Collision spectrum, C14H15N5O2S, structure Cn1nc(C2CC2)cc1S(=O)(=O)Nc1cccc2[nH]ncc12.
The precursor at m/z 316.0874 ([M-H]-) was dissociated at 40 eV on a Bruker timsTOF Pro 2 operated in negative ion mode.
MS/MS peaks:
tall, over 30%: 121.0769 [C7H9N2-]	131.0487	185.0389 [C7H9N2O2S-]	316.0864 [C14H14N5O2S-] | medium, 5 to 30%: 200.0504 [C7H10N3O2S-]	236.0951	252.1253 | short, up to 5%: 66.0333 [C4H4N-]	104.0374 [C6H4N2-]	122.0486	130.0400 [C7H4N3-]	170.0590	222.1037	237.1007
CCS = 184.9
